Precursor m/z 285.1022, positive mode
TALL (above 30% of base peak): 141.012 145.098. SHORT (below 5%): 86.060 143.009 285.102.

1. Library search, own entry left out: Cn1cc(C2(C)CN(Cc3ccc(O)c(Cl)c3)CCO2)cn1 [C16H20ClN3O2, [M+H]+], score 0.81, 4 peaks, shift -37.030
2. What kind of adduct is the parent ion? [M+H]+
3. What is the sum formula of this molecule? C11H16N4O3S
4. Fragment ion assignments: 145.098 C6H13N2O2+, 141.012 C5H5N2OS+
5. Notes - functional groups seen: amide; urea; morpholine; thiazole
6. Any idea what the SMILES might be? CNC(=O)C1CN(C(=O)Nc2nc(C)cs2)CCO1
7. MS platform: Bruker timsTOF Pro 2
8. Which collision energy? 20 eV
9. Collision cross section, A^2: 158.9
